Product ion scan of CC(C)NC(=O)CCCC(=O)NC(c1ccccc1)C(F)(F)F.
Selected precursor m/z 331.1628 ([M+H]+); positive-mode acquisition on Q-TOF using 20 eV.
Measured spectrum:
86.061 3 C4H8NO+
114.056 22 C5H8NO2+
128.108 6 C7H14NO+
156.103 100 C8H14NO2+
159.043 11 C8H6F3+
244.095 6 C12H13F3NO+
272.090 35 C13H13F3NO2+
331.163 7 C16H22F3N2O2+
